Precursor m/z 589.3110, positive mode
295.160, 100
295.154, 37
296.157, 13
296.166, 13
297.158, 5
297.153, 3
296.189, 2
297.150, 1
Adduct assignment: [2M+H]+. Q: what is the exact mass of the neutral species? 294.1514. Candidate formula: C14H22N4OS. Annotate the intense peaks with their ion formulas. 295.160 C14H23N4OS+. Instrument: Bruker timsTOF Pro 2. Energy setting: 20 eV. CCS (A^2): 235.5.
